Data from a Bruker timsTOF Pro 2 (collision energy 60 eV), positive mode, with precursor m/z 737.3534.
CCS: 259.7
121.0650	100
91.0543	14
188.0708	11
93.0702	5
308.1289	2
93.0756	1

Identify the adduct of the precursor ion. [2M+H]+
So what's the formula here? C21H24N2O4
Which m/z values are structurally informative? 91.0543 = benzyl/tropylium
Compute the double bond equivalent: 11
Structure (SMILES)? OCCN(Cc1ccccc1OC)C(=O)c1ccc2c(c1)NC(=O)C2(C)C
Name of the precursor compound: N-(2-hydroxyethyl)-N-[(2-methoxyphenyl)methyl]-3,3-dimethyl-2-oxo-2,3-dihydro-1H-indole-6-carboxamide
